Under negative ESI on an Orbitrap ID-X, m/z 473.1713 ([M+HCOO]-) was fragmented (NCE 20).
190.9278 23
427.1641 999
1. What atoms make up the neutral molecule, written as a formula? C21H25ClN6O2
2. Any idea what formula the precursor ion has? C22H26ClN6O4-
3. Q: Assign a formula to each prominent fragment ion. 427.1641 C21H24ClN6O2-
4. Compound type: Organic acids and derivatives > Carboxylic acids and derivatives > Amino acids, peptides, and analogues
5. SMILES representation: NC1(C(=O)NC(CCO)c2ccc(Cl)cc2)CCN(c2ncnc3[nH]ccc23)CC1
6. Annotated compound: capivasertib
